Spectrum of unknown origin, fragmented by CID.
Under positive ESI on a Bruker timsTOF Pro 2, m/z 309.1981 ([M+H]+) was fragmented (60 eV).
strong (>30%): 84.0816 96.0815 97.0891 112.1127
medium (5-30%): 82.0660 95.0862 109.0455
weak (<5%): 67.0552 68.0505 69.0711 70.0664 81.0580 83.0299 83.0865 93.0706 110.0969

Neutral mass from [M+H]+: 309.1981 - 1.0073 = 308.1908 Da.
Mass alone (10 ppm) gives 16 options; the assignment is C17H25FN2O2, error +2.7 ppm, RDBE 6.
Going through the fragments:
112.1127 C7H14N+, loss of C10H12FNO2
109.0455 C7H6F+, loss of C10H20N2O2; fluorobenzyl
97.0891 C6H11N+, loss of C11H15FNO2
96.0815 C6H10N+, loss of C11H16FNO2
84.0816 C5H10N+, loss of C12H16FNO2
These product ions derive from CC(C)(O)C1CCCN1C(=O)NCCCc1cccc(F)c1, molecular formula C17H25FN2O2.
